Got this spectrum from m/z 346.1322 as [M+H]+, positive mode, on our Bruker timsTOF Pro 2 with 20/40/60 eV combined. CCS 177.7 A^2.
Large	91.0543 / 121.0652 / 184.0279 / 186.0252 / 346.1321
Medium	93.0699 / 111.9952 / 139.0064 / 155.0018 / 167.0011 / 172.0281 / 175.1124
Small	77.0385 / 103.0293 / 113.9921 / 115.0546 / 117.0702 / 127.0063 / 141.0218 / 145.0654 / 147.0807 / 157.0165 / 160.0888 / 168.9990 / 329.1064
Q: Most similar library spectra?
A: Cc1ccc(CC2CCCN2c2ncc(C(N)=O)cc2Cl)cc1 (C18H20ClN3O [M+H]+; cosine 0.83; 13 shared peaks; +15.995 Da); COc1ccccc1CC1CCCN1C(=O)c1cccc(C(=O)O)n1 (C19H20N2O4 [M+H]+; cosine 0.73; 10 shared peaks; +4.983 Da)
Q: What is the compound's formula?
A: C18H20ClN3O2
Q: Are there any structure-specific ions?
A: 91.0543 = benzyl/tropylium
Q: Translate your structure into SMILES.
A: C(N)(=O)c1cnc(N2CCCC2Cc2ccccc2OC)c(Cl)c1
